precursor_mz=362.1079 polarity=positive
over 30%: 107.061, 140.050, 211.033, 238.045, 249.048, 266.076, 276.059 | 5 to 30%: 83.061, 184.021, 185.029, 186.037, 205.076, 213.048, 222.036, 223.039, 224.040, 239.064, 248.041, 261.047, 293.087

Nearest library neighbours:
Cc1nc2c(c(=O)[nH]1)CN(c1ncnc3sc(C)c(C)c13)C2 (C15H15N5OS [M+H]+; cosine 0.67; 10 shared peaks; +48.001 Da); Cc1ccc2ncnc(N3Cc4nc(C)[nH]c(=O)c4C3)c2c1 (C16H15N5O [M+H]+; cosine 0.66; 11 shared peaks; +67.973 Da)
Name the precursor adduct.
[M+H]+
Write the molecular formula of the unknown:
C19H15N5OS
Assign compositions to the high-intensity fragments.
211.033 C12H7N2S+, 107.061 C6H7N2+, 83.061 C4H7N2+
Rings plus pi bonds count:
15
What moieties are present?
benzene ring; thiophene; pyrimidine
Annotated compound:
2-methyl-6-{5-phenylthieno[2,3-d]pyrimidin-4-yl}-5H,6H,7H-pyrrolo[3,4-d]pyrimidin-4-ol
Connectivity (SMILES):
Cc1nc(O)c2c(n1)CN(c1ncnc3scc(-c4ccccc4)c13)C2
MS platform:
Bruker timsTOF Pro 2
Which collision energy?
60 eV
Collision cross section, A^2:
184.1
